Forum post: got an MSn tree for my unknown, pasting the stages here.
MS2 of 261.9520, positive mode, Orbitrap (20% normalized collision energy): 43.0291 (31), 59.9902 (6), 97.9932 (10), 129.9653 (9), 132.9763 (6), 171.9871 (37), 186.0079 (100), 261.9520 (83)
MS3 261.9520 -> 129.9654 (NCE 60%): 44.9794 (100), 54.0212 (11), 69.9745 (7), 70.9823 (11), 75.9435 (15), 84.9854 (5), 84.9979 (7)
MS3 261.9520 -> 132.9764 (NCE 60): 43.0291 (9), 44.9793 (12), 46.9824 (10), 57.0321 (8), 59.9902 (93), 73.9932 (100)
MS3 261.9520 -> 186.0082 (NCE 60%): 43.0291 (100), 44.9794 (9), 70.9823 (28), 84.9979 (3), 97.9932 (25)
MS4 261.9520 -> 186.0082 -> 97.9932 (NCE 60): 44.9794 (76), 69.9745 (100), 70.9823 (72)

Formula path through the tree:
C5H4N5O2S3+ -(C2H2N3O2S)-> C3H2N2S2+
C5H4N5O2S3+ -(C3HN2O2S)-> C2H3N3S2+
adduct: [M+H]+
formula: C5H3N5O2S3
class: Aryl thioethers
smiles: Nc1nnc(Sc2ncc([N+](=O)[O-])s2)s1
